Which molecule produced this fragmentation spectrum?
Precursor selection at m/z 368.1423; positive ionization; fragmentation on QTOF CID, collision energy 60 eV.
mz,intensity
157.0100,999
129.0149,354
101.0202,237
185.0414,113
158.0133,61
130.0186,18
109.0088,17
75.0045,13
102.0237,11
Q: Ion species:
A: [M+H]+
Q: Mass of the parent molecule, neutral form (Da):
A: 367.1344
Q: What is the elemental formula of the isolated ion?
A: C17H20F2N3O4+
Q: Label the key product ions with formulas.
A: 185.0414 C9H7F2O2+; 157.0100 C7H3F2O2+; 129.0149 C6H3F2O+; 101.0202 C5H3F2+
Q: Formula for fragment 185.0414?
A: C9H7F2O2+
Q: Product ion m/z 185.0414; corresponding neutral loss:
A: C8H13N3O2
Q: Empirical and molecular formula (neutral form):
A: C17H19F2N3O4
Q: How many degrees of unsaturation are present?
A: 9
Q: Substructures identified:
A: amide; methoxy; benzene ring; pyrrolidine; aryl fluoride
Q: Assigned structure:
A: CCOc1ccc(F)c(C(=O)N2CC(OC)CC2c2nnc(C)o2)c1F
Q: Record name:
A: 2-[(2R,4S)-1-(3-ethoxy-2,6-difluorobenzoyl)-4-methoxypyrrolidin-2-yl]-5-methyl-1,3,4-oxadiazole
